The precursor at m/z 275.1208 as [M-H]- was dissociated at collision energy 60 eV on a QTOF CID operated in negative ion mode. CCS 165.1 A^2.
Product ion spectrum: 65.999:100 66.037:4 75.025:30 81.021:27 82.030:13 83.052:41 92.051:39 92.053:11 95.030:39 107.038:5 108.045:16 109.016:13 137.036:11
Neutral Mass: 276.1274
Precursor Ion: C15H16FN2O2-
Fragments: 137.036 C6H5N2O2-, 109.016 C5H3NO2-, 108.045 C6H6NO-, 107.038 C6H5NO-, 95.030 C6H4F-, 92.051 C6H6N-, 82.030 C4H4NO-, 81.021 C4H3NO-
Formula: C15H17FN2O2
Rdbe: 8
Groups: amide; benzene ring; aryl fluoride
Smiles: c1(C)onc(CC)c1C(=O)NC(C)c1cccc(F)c1
Name: 3-ethyl-N-[1-(3-fluorophenyl)ethyl]-5-methyl-1,2-oxazole-4-carboxamide
